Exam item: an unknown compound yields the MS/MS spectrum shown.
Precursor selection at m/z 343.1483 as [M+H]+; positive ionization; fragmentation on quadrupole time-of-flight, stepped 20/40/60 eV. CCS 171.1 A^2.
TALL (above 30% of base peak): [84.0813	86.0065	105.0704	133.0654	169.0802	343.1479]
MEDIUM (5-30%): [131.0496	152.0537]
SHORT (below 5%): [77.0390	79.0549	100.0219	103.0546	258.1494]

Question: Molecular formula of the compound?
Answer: C19H22N2O2S
Question: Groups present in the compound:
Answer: amide; benzene ring; piperidine; thiazole
Question: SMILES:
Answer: O=C(CC1CCOc2ccccc21)N1CCCCC1c1nccs1
